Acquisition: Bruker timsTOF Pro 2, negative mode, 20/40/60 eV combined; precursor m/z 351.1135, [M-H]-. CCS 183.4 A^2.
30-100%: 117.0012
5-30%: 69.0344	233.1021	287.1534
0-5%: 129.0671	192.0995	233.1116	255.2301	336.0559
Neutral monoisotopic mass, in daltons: 352.1205. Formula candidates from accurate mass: C15H20N4O4S (+0.7 ppm), C10H18ClF5N6 (+1.7 ppm), C18H16F4N2O (+2.6 ppm), C17H22Cl2N4 (-3.9 ppm), C13H25ClF3O3P (+7.3 ppm); 86 CHNOPSFCl formulas within 10 ppm. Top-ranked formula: C15H20N4O4S. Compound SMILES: COCCN(Cc1nc(-c2cccnc2)no1)C1CCS(=O)(=O)C1.
